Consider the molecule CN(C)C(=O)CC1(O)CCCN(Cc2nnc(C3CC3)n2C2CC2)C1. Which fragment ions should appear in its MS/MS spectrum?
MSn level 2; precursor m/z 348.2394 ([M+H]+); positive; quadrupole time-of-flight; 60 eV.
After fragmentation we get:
strong (>30%): 181.134 [C10H17N2O+] 152.108 [C9H14NO+] 136.076 [C8H10NO+] 112.076 [C6H10NO+] 108.081 [C7H10N+] 96.081 [C6H10N+]
medium (5-30%): 169.134 [C9H17N2O+] 164.108 [C10H14NO+] 154.087 [C8H12NO2+] 153.104 [C8H13N2O+] 138.092 [C8H12NO+] 119.050 111.044 [C6H7O2+] 110.097 [C7H12N+] 94.065 [C6H8N+] 91.055 80.050 [C5H6N+] 72.045 [C3H6NO+]
weak (<5%): 199.145 [C10H19N2O2+] 140.108 [C8H14NO+]
